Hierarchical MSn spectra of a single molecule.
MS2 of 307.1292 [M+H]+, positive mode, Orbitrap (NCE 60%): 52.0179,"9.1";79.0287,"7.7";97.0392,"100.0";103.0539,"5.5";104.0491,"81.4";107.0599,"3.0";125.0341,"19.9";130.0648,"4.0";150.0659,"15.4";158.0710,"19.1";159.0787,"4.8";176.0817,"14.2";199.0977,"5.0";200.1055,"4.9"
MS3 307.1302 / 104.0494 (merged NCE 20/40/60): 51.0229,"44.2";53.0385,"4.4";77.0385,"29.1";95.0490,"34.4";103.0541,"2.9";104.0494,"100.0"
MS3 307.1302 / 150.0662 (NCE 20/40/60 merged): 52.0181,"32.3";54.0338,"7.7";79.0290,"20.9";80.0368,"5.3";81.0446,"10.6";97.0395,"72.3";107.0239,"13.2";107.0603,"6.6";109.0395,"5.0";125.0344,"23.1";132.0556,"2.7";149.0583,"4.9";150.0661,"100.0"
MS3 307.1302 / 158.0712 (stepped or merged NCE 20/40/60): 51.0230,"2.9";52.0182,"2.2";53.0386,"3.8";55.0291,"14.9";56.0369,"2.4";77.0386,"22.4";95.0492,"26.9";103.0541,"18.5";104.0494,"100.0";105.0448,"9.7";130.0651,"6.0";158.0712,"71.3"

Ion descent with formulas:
C16H15N6O+, minus C9H7N3 gives C7H8N3O+
C16H15N6O+, minus C7H7N3O gives C9H8N3+
formula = C16H14N6O
smiles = O=C(c1cnccn1)N1CCn2c(nnc2-c2ccccc2)C1
name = [3-PHENYL-5,6-DIHYDRO[1,2,4]TRIAZOLO[4,3-A]PYRAZIN-7(8H)-YL](2-PYRAZINYL)METHANONE
